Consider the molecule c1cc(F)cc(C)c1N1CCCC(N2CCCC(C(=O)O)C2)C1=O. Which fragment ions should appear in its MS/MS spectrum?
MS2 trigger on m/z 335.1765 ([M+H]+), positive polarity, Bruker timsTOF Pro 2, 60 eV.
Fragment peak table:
mz_array <- c(182.1180, 178.1031, 176.0871, 148.0554, 138.0714, 136.1126, 136.0560, 135.0484, 131.0496, 122.0968, 110.0966, 109.0453, 108.0811, 94.0652, 84.0813, 82.0653)
intensity_array <- c(319, 999, 136, 139, 93, 167, 508, 118, 108, 240, 170, 272, 132, 82, 90, 126)
